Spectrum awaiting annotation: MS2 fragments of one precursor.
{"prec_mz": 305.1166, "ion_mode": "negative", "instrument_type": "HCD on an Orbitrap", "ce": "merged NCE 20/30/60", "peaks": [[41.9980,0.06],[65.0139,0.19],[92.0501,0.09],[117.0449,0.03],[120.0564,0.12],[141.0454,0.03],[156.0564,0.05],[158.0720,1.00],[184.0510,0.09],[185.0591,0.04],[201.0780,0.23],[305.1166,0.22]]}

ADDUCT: [M-H]-
FORMULA: C16H14N6O
SMILES: Nc1c(C(=O)NN=Cc2cccnc2)cnn1-c1ccccc1
